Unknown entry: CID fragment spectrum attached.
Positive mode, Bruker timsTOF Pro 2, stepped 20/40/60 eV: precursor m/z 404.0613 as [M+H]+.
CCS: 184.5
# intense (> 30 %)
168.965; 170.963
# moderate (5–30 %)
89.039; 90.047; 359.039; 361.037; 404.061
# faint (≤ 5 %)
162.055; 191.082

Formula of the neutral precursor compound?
C18H18BrN3O3
Detected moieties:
amide, tertiary amine, benzene ring, aryl bromide
Any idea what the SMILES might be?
NC(=O)CN(CCn1c(=O)oc2ccccc21)Cc1ccc(Br)cc1
